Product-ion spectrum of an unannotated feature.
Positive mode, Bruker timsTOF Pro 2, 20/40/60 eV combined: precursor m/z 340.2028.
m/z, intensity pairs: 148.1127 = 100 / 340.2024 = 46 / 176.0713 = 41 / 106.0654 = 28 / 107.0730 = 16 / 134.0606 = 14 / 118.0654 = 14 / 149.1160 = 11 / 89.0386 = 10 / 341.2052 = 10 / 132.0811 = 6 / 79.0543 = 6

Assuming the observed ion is [M+H]+, M is 340.2028 - 1.0073 = 339.1955 Da.
The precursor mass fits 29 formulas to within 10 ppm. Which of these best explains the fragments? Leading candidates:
C13H25N9S +0.5 ppm, 86%
C17H26FN3O3 -0.9 ppm, 96%
C18H30NO3P -2.4 ppm, 92%
C20H25N3O2 +2.5 ppm, 96%
C17H29N3O2S -7.4 ppm, 96%
Fragment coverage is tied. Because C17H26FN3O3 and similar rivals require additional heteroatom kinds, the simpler C20H25N3O2 is chosen (+2.5 ppm; RDBE 10).
Fragment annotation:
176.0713 C10H10NO2+, loss of C10H16N2
148.1127 C10H14N+, loss of C10H12N2O2
134.0606 C8H8NO+, loss of C12H18N2O
107.0730 C7H9N+, loss of C13H17N2O2
106.0654 C7H8N+, loss of C13H18N2O2
Suggested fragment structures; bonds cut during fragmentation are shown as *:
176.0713 *C(=O)c1ccc(CNC(C)=O)cc1
148.1127 *C(c1ncccc1C)C(C)C
Everything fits CC(=O)NCc1ccc(C(=O)NC(c2ncccc2C)C(C)C)cc1, a C20H25N3O2 molecule.
